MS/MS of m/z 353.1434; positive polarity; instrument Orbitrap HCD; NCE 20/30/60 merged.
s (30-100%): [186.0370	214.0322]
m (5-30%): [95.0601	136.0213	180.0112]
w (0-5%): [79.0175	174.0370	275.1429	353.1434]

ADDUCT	[M+H]+
FORMULA	C19H20N4OS
SMILES	Cc1[nH]ncc1CCCNCc1ccc(-c2nc3ccccc3s2)o1
